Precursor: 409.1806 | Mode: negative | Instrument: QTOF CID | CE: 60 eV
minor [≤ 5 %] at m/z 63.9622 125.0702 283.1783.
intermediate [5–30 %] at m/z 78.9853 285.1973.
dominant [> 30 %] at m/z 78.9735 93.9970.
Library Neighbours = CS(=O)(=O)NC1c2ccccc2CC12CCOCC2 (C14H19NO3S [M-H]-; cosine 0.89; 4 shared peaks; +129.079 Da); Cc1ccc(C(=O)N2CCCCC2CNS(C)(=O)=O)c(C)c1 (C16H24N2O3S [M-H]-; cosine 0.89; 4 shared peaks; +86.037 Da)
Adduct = [M+HCOO]-
Formula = C19H28N2O3S
Fragments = 285.1973 C18H25N2O-; 93.9970 CH4NO2S-; 78.9735 HNO2S-
Rdbe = 7
Smiles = CC1(C)CCC(NC(=O)C2CCN(S(C)(=O)=O)CC2)c2ccccc21
